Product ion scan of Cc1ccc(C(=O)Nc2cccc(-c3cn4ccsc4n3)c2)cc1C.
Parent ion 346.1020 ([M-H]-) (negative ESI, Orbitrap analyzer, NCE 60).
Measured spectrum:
41.9980(39%) "CNO-", 57.9750(12%), 182.0358(9%), 185.0170(9%), 207.0421(9%), 208.0504(100%), 213.0118(10%), 240.0225(54%) "C12H6N3OS-"
